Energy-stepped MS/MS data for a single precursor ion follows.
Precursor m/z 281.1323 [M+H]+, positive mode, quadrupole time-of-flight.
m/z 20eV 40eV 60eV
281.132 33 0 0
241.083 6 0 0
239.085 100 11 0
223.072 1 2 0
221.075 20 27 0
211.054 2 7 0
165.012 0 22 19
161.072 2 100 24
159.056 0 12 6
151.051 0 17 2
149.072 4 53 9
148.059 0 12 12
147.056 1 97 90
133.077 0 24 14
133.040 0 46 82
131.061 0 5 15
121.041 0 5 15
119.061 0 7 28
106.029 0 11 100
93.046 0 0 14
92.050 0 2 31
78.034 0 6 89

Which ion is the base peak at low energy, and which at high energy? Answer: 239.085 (C11H15N2O2S+) and 106.029 (C6H4NO+), respectively.
fragments	239.085 C11H15N2O2S+, 221.075 C11H13N2OS+, 165.012 C7H5N2OS+, 161.072 C9H9N2O+, 159.056 C9H7N2O+, 151.051 C7H7N2O2+, 149.072 C8H9N2O+, 147.056 C8H7N2O+
formula	C14H20N2O2S
smiles	CC(C)OC(=O)c1cccnc1N1CCCSCC1
